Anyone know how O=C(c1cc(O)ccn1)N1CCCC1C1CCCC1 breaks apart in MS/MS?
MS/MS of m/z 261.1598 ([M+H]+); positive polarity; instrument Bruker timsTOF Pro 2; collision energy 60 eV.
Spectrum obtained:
94.029 1.00 C5H4NO+ / 81.070 0.12 C6H9+ / 79.054 0.12 C6H7+ / 77.039 0.04 C6H5+ / 76.018 0.09 C5H2N+ / 67.054 0.03 C5H7+
